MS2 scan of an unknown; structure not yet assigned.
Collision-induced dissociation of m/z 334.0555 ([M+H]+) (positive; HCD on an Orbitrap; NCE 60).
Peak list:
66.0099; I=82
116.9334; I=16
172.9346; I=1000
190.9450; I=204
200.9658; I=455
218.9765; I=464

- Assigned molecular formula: C15H16BrN3O
- Detected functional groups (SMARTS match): amide, benzene ring, pyrazole, aryl bromide
- Candidate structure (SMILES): C(=O)(Nc1ccc2c(c1)CCC2)c1nn(CC)cc1Br
- Which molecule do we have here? 4-bromo-N-(2,3-dihydro-1H-inden-5-yl)-1-ethyl-1H-pyrazole-3-carboxamide
